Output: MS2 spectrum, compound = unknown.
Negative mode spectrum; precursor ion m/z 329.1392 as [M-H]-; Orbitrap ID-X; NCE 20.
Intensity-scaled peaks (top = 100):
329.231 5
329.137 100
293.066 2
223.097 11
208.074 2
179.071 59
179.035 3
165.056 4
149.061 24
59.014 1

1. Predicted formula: C19H22O5
2. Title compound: 3-(4-hydroxy-3-methoxyphenyl)propyl 3-(4-hydroxyphenyl)propanoate
3. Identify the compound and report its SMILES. COc1cc(CCCOC(=O)CCc2ccc(O)cc2)ccc1O
